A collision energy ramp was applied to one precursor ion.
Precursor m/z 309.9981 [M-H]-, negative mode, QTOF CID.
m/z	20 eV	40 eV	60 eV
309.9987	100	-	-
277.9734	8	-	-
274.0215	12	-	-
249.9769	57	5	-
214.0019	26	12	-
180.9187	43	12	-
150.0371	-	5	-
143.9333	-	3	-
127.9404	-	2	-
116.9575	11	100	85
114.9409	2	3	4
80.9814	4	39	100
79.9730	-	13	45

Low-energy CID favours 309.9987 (C10H13ClNO4S2-), whereas high-energy CID favours 80.9814 (C4HS-).
{"fragments": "274.0215 C10H12NO4S2-, 249.9769 C8H9ClNO2S2-, 214.0019 C8H8NO2S2-, 180.9187 C4H2ClO2S2-, 116.9575 C4H2ClS-, 80.9814 C4HS-, 79.9730 C4S-", "formula": "C10H14ClNO4S2", "smiles": "COC(=O)C(NS(=O)(=O)c1ccc(Cl)s1)C(C)C"}
